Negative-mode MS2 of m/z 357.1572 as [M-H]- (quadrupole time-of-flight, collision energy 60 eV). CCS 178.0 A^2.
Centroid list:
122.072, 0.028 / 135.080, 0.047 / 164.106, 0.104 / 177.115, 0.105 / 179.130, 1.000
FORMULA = C18H22N4O4
GROUPS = carboxylic acid; amide; benzene ring; piperidine
SMILES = CCc1nc(C2CCN(C(=O)c3ccc(OCC(=O)O)cc3)CC2)n[nH]1
